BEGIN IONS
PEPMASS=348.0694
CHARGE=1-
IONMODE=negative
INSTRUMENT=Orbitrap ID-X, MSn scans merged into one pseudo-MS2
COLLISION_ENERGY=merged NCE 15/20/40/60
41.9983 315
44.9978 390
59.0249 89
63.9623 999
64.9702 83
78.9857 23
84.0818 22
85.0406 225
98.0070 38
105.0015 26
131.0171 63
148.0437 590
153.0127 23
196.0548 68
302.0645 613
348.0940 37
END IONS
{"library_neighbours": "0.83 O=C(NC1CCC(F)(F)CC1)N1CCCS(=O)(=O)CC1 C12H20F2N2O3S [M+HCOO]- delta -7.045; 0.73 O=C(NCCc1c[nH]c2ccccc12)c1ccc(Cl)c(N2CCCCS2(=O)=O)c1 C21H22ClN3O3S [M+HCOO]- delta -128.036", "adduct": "[M+HCOO]-", "neutral_mass": "303.0711", "formula": "C11H17N3O3S2", "smiles": "CC1CS(=O)(=O)CCN1C(=O)NCCc1nccs1"}
